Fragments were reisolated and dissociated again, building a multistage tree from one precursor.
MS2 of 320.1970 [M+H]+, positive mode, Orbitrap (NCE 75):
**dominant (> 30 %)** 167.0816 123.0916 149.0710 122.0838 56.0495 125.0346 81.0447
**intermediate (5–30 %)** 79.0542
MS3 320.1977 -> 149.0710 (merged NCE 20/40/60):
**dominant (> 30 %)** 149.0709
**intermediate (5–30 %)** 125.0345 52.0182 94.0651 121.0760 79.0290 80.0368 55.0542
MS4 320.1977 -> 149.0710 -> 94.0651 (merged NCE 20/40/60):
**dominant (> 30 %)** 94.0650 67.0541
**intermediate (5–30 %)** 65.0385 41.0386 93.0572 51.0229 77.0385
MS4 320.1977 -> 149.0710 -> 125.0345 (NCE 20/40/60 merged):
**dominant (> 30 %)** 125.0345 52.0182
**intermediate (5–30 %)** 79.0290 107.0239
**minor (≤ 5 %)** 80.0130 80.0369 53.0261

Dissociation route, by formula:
C17H26N3O3+ -(C9H17NO2)-> C8H9N2O+ -(C2HNO)-> C6H8N+
formula	C17H25N3O3
name	10-{5H,6H,7H,8H-imidazo[1,2-a]pyridine-3-carbonyl}-3,7-dioxa-10-azaspiro[5.6]dodecane
smiles	O=C(c1cnc2n1CCCC2)N1CCOC2(CCOCC2)CC1
